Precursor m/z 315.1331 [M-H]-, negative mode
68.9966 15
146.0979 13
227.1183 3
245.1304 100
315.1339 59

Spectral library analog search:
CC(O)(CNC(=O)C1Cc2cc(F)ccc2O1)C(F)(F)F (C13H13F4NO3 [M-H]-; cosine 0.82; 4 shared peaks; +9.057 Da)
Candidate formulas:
C7H22Cl2N10 (-0.7 ppm), C15H19F3N2O2 (+1.6 ppm), C13H24N4OS2 (+3.9 ppm), C14H24ClF3O2 (-4.2 ppm), C11H26FN2O3PS (+5.7 ppm); 42 CHNOPSFCl formulas within 10 ppm
Determine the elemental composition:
C15H19F3N2O2
Molecular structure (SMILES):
CN(CC(O)C(F)(F)F)C(=O)c1cc(C2CC2)[nH]c1C1CC1
Which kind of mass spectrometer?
Bruker timsTOF Pro 2
Which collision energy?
20/40/60 eV combined
CCS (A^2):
174.7
